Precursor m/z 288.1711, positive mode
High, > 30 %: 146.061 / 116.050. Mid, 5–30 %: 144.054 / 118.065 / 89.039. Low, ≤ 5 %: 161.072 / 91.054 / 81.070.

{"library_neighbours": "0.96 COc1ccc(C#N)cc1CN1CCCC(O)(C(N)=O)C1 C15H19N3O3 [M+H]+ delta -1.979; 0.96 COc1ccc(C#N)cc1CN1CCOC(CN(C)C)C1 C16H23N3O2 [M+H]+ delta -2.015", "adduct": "[M+H]+", "formula": "C16H21N3O2", "diagnostic_ions": "91.054 = benzyl/tropylium", "groups": "amide; methoxy; secondary amine; nitrile; benzene ring", "smiles": "COc1ccc(C#N)cc1CNC1CCCCC1C(N)=O", "instrument": "Bruker timsTOF Pro 2", "collision_energy": "40 eV", "ccs": "171.8"}
